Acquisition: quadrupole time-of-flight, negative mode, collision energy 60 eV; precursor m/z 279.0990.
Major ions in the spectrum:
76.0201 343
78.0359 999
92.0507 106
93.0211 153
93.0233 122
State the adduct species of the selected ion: [M-H]-. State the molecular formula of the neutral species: C13H16N2O5. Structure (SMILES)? CCCC(NC(=O)c1cccc(C(=O)OC)n1)C(=O)O. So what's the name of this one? 2-{[6-(methoxycarbonyl)pyridin-2-yl]formamido}pentanoic acid.
